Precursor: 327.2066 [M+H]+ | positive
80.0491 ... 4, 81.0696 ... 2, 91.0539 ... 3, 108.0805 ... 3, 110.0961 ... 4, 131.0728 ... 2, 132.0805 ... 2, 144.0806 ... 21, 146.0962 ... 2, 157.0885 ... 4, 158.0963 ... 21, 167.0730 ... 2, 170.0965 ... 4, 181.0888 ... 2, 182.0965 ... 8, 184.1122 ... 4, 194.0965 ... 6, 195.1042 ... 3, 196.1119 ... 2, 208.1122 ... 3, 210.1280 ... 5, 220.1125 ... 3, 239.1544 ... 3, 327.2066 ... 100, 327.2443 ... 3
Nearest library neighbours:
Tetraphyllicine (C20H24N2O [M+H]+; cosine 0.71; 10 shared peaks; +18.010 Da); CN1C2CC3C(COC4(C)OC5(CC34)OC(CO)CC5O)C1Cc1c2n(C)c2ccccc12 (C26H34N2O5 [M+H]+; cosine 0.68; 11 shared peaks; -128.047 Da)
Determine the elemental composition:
C20H26N2O2
Major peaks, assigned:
182.0965 C13H12N+, 158.0963 C11H12N+, 144.0806 C10H10N+
What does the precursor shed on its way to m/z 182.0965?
C7H15NO2
Likely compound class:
Alkaloids and derivatives > Ajmaline-sarpagine alkaloids
Elucidated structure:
c12ccccc1N(C)C1C3CC4C(CC)C(O)N3C3CC21C(O)C43
Exam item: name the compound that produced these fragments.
(+)-Ajmaline
MS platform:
Orbitrap ID-X
Collision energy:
merged NCE 20/60
